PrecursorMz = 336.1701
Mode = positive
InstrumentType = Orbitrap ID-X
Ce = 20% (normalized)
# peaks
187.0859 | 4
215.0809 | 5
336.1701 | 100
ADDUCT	[M+H]+
FORMULA	C20H21N3O2
NAME	N-(2-methyl-3-[1,3]oxazolo[4,5-b]pyridin-2-ylphenyl)cyclohexanecarboxamide
SMILES	Cc1c(NC(=O)C2CCCCC2)cccc1-c1nc2ncccc2o1
